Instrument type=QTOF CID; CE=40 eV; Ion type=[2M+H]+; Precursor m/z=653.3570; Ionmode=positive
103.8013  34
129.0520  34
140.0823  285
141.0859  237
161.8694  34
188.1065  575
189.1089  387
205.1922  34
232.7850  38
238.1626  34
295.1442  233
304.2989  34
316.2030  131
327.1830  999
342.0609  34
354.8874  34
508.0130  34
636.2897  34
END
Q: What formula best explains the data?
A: C18H22N4O2
Q: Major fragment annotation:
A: 327.1830 C18H23N4O2+; 188.1065 C12H14NO+; 140.0823 C6H10N3O+
Q: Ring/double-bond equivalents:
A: 10
Q: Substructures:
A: urea, benzene ring, pyrrolidine
Q: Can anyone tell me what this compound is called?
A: N-[(3-cyclopropyl-1,2,4-oxadiazol-5-yl)methyl]-2-(3-methylphenyl)pyrrolidine-1-carboxamide
Q: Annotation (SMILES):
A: Cc1cccc(C2CCCN2C(=O)NCc2nc(C3CC3)no2)c1
